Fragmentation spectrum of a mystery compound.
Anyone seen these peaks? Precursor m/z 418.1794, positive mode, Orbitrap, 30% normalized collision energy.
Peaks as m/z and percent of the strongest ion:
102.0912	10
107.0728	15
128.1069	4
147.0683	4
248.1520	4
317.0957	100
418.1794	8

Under [M+H]+, neutral M equals 418.1794 - 1.0073 = 417.1721 Da.
Elemental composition C21H27N3O4S (-0.2 ppm, RDBE 10), picked from 66 formulas within 5 ppm.
Proposed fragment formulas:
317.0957 C16H17N2O3S+, loss of C5H11NO
248.1520 C14H20N2O2+, loss of C7H8NO2S
147.0683 C9H9NO+, loss of C12H19N2O3S
128.1069 C7H14NO+, loss of C14H14N2O3S
107.0728 C7H9N+, loss of C14H19N2O4S
102.0912 C5H12NO+, loss of C16H16N2O3S
Bond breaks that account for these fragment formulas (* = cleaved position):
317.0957 *CCNC(=O)c1cccc(S(=O)(=O)N(C)c2ccccc2)c1
248.1520 *c1cccc(C(=O)NCCN2CCOC(C)C2)c1
147.0683 *CCNC(=O)c1cccc(*)c1
128.1069 *CCN1CCOC(C)C1
Pretty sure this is CC1CN(CCNC(=O)c2cccc(S(=O)(=O)N(C)c3ccccc3)c2)CCO1 - formula checks out as C21H27N3O4S.
